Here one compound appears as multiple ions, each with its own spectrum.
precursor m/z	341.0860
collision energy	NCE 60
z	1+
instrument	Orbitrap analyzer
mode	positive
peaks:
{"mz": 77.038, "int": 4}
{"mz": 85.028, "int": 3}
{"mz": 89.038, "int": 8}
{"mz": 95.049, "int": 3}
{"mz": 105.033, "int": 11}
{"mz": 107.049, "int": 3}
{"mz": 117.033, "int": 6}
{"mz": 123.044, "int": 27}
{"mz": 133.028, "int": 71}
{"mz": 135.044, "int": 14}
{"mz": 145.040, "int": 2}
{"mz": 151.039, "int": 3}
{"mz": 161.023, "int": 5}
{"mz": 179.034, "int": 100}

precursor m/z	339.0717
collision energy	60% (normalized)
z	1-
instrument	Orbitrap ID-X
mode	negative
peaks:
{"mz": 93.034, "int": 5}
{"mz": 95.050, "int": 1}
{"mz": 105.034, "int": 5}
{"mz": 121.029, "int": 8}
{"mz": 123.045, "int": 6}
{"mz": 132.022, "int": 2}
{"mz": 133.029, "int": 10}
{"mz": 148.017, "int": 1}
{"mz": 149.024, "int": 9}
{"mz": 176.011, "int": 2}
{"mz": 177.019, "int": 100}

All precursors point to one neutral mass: 340.0787 from 341.0860 as [M+H]+; 340.0790 from 339.0717 as [M-H]-.
- Provide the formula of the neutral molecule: C15H16O9
- Peak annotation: from the [M-H]- precursor, 177.019 C9H5O4-, 149.024 C8H5O3-, 133.029 C8H5O2-
- Best-matching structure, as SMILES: O=c1ccc2ccc(O)c(OC3OC(CO)C(O)C(O)C3O)c2o1
- Compound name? Daphnetin-8-glucoside
